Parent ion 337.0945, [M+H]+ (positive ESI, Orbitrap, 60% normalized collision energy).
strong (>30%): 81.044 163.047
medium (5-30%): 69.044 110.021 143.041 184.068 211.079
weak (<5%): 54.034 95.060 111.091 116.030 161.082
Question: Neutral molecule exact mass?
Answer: 336.0868
Question: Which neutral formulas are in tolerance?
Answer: C12H21ClF3O3P (+1.0 ppm), C12H15F3N4O2S (+1.3 ppm), C11H17ClF4N2O3 (+2.5 ppm), C17H12N4O4 (+4.1 ppm), C12H18FN2O6P (-4.2 ppm); 45 CHNOPSFCl formulas within 5 ppm
Question: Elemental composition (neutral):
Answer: C12H15F3N4O2S
Question: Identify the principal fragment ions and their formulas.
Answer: 163.047 C6H6F3N2+; 143.041 C6H5F2N2+; 111.091 C6H11N2+; 81.044 C4H5N2+; 69.044 C3H5N2+
Question: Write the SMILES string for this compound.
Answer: CC(C)n1ccnc1S(=O)(=O)Cc1cc(C(F)(F)F)nn1C
Question: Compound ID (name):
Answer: 1-methyl-5-({[1-(propan-2-yl)-1H-imidazol-2-yl]sulfonyl}methyl)-3-(trifluoromethyl)-1H-pyrazole
